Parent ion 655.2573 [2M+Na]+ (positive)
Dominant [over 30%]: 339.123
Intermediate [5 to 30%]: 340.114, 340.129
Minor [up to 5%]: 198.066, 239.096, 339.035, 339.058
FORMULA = C16H17FN4O2
FRAGMENTS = 339.123 C16H17FN4NaO2+
GROUPS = amide; lactam; benzene ring; pyrazole; aryl fluoride
SMILES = Cc1cc(C(=O)NC2CCN(c3cnn(C)c3)C2=O)ccc1F
NAME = 4-fluoro-3-methyl-N-[1-(1-methyl-1H-pyrazol-4-yl)-2-oxopyrrolidin-3-yl]benzamide
INSTRUMENT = Bruker timsTOF Pro 2
COLLISION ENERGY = 60 eV
CCS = 253.4
